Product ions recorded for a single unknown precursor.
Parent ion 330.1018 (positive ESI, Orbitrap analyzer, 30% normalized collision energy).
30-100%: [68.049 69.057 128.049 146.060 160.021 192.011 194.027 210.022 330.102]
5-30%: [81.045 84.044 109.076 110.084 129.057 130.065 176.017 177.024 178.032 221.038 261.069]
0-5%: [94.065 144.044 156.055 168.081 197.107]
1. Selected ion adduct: [M+H]+
2. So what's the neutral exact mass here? 329.0946
3. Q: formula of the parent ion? C15H16N5O2S+
4. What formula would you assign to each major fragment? 194.027 C9H8NO2S+; 192.011 C9H6NO2S+; 128.049 C9H6N+; 69.057 C4H7N+; 68.049 C4H6N+
5. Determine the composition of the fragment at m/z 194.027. C9H8NO2S+
6. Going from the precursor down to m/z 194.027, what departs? C6H8N4
7. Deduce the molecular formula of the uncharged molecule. C15H15N5O2S
8. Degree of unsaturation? 11
9. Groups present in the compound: sulfonamide, benzene ring, pyridine, pyrrolidine
10. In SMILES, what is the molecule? c1ccc(S(=O)(=O)N2CCC(n3ccnn3)C2)c2ncccc12
